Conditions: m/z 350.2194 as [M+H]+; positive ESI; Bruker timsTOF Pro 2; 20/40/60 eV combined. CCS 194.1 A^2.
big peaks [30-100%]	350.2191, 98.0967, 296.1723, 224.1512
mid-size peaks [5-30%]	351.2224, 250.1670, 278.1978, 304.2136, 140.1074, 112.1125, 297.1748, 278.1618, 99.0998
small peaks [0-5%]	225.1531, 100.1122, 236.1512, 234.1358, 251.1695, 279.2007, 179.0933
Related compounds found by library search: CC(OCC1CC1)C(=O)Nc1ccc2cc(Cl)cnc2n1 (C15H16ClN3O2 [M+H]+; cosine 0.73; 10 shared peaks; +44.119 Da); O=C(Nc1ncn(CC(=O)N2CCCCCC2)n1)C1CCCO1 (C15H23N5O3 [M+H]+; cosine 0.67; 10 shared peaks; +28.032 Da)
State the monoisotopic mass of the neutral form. 349.2114
Top-ranked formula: C17H27N5O3
Fragment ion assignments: 296.1723 C13H22N5O3+, 224.1512 C10H18N5O+, 98.0967 C6H12N+
Connectivity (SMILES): CC(OCC1CC1)C(=O)Nc1ncn(CC(=O)N2CCCCCC2)n1
